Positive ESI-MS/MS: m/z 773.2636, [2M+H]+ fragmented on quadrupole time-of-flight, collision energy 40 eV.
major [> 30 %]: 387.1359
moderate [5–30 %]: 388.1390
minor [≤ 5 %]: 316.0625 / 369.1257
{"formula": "C20H19FN2O5", "precursor_ion": "C40H39F2N4O10+"}
